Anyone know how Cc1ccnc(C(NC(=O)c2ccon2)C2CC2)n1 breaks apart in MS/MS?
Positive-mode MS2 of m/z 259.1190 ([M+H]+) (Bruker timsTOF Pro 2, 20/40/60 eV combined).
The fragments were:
strong (>30%): 132.0686 [C8H8N2+] 147.0923 [C9H11N2+]
medium (5-30%): 131.0608 [C8H7N2+] 145.0766 [C9H9N2+]
weak (<5%): 104.0501 [C7H6N+] 105.0574 [C7H7N+]
Ion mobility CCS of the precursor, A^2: 158.2
